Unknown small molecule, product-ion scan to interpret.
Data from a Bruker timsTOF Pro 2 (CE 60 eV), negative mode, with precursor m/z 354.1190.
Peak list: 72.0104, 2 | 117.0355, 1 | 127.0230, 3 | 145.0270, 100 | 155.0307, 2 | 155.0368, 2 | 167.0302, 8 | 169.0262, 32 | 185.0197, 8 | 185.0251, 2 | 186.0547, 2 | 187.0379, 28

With [M-H]- as the ion type, we get M = 354.1190 + 1.0073 = 355.1263.
formula_candidates=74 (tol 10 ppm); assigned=C15H16F3N5O2; error=+1.9 ppm; rdbe=9
Assign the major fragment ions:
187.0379 C9H6F3O-, loss of C6H9N5O
169.0262 C9H4F3-, loss of C6H11N5O2
145.0270 C7H4F3-, loss of C8H11N5O2
Our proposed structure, c1ccc(C2CN(C(=O)Cn3cnnn3)C(C)CO2)cc1C(F)(F)F, matches the formula C15H16F3N5O2.
